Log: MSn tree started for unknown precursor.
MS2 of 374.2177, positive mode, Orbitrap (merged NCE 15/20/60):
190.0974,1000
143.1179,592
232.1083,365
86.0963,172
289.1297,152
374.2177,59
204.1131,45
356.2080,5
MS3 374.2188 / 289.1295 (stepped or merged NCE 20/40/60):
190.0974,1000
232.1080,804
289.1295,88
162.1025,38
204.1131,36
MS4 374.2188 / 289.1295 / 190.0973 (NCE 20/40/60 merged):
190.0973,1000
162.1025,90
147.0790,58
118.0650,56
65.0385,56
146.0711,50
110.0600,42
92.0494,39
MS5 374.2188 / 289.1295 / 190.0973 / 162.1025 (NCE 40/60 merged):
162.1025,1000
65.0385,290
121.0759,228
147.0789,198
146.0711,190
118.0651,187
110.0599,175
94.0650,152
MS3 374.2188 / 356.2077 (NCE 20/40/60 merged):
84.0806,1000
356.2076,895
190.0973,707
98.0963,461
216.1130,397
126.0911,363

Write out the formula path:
C19H28N5O3+, minus C5H11N gives C14H17N4O3+, minus C4H5NO2 gives C10H12N3O+, minus CO gives C9H12N3+
C19H28N5O3+, minus H2O gives C19H26N5O2+
Q: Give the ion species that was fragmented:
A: [M+H]+
Q: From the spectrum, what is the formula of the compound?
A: C19H27N5O3
Q: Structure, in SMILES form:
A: Cc1nn(C)c2[nH]c(=O)c(CCC(=O)NCC(=O)N3CCCCC3)c(C)c12
